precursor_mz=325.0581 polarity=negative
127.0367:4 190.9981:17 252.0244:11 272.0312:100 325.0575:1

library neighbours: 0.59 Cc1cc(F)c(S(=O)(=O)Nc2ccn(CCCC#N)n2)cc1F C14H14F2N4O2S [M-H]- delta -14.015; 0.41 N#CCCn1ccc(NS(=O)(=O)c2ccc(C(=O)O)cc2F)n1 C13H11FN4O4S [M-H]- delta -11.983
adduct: [M-H]-
formula: C13H12F2N4O2S
fragments: 272.0312 C10H8F2N3O2S-, 252.0244 C10H7FN3O2S-, 190.9981 C7H5F2O2S-
smiles: Cc1cc(F)c(S(=O)(=O)Nc2ccn(CCC#N)n2)cc1F
instrument: Bruker timsTOF Pro 2
collision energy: 20 eV
ccs: 171.4
